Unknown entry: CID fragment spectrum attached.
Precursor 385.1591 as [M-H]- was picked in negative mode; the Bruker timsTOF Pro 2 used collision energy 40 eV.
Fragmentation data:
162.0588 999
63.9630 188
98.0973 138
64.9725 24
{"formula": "C21H26N2O3S", "smiles": "Cc1cc(CNC(=O)N2CCS(=O)(=O)CC(C)C2)ccc1-c1ccccc1"}
